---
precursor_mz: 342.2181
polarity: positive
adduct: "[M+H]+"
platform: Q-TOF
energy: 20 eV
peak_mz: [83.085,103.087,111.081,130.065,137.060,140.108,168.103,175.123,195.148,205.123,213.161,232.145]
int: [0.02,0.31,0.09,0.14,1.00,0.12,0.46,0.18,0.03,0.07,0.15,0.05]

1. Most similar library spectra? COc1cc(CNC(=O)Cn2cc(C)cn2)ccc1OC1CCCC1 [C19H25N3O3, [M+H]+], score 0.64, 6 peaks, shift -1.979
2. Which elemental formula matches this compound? C20H27N3O2
3. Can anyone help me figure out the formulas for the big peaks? 168.103 C9H14NO2+, 137.060 C8H9O2+, 103.087 C4H11N2O+
4. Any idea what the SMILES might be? CCN(C(=O)CNC(=O)CC1CCCC1)C(C)c1ccc(C#N)cc1
